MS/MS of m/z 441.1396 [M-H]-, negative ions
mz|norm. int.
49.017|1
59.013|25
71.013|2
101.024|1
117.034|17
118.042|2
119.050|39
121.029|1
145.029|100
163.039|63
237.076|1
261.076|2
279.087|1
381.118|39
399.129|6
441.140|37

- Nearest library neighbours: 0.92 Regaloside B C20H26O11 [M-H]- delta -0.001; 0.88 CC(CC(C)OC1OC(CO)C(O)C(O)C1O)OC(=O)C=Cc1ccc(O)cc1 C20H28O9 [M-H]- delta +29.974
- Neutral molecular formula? C20H26O11
- Interpreted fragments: 399.129 C18H23O10-, 381.118 C18H21O9-, 163.039 C9H7O3-, 145.029 C9H5O2-, 119.050 C8H7O-, 117.034 C8H5O-, 59.013 C2H3O2-
- Precursor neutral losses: C2H2O (ketene) to 399.129, C2H4O2 (acetic acid) to 381.118
- What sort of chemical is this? Lipids and lipid-like molecules / Glycerolipids
- Compound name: Regaloside I
- Elucidated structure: CC(=O)OCC(COC1OC(CO)C(O)C(O)C1O)OC(=O)C=Cc1ccc(O)cc1
- Occurrence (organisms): Lilium auratum
- Which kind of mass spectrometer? Orbitrap ID-X
- Which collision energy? NCE 20/30/60 merged
